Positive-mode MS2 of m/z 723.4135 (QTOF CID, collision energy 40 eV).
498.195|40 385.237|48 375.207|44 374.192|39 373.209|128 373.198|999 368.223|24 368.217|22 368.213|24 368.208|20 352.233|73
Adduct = [2M+Na]+
Formula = C21H26N4O
Precursor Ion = C42H52N8NaO2+
Fragments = 373.198 C21H26N4NaO+
